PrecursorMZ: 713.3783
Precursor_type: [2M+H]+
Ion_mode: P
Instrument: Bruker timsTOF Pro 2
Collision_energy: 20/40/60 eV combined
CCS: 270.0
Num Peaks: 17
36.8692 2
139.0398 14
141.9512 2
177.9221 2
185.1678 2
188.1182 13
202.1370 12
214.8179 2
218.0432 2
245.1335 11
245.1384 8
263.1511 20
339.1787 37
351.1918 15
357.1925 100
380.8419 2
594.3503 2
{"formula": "C19H24N4O3", "smiles": "Cc1oc(C(=O)N2CC(c3nc(C4CC4)n[nH]3)C(C3CC3)C2)cc1CO"}
